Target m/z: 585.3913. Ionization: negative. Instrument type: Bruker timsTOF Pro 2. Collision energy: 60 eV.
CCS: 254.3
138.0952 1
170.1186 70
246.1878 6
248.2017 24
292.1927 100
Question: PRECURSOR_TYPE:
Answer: [2M-H]-
Question: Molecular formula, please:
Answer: C17H27NO3
Question: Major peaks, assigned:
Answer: 292.1927 C17H26NO3-, 248.2017 C16H26NO-, 246.1878 C16H24NO-, 170.1186 C9H16NO2-
Question: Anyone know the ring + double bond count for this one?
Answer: 5
Question: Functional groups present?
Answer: carboxylic acid, amide
Question: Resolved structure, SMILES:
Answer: C12CCC(C(=O)NC(CC3CCCCC3)C(=O)O)CC1C2
